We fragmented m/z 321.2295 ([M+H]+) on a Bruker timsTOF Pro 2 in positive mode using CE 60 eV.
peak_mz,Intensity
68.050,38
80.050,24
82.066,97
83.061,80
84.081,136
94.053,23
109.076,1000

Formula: C17H28N4O2
Groups: urea; piperidine; pyrazole
Name: 4-(cyclopentyloxy)-N-[1-(1-methyl-1H-pyrazol-3-yl)ethyl]piperidine-1-carboxamide
Smiles: CC(NC(=O)N1CCC(OC2CCCC2)CC1)c1ccn(C)n1
